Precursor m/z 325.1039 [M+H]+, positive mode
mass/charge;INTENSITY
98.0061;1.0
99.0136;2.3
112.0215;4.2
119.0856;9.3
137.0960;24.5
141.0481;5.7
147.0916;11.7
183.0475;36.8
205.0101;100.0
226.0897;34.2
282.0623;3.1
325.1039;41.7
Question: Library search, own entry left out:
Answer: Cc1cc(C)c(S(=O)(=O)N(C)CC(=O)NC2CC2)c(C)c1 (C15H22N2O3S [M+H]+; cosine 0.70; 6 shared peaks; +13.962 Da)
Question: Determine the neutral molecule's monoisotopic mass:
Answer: 324.0966
Question: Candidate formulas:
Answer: C15H20N2O2S2 (0.0 ppm), C11H17FN2O8 (-0.8 ppm), C11H16F3N4O2P (+1.0 ppm), C10H12F4N6O2 (+2.6 ppm), C9H18Cl2N8O (-4.4 ppm); 37 CHNOPSFCl formulas within 5 ppm
Question: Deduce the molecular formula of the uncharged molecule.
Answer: C15H20N2O2S2
Question: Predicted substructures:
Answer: sulfonamide, benzene ring, thiazole
Question: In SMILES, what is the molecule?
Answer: CN(CCc1nccs1)S(=O)(=O)c1c(C)cc(C)cc1C
Question: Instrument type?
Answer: Orbitrap ID-X
Question: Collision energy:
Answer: 20% (normalized)
